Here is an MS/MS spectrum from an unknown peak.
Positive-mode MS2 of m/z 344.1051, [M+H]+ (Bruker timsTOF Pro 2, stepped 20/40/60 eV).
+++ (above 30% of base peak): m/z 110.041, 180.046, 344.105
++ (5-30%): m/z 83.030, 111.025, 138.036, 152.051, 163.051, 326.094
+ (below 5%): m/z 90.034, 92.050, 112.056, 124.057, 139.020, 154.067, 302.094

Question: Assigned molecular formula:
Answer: C17H14FN3O4
Question: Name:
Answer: 5-acetamido-2-fluoro-N-(3-methyl-2-oxo-2,3-dihydro-1,3-benzoxazol-6-yl)benzamide
Question: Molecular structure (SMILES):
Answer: CC(=O)Nc1ccc(F)c(C(=O)Nc2ccc3c(c2)oc(=O)n3C)c1
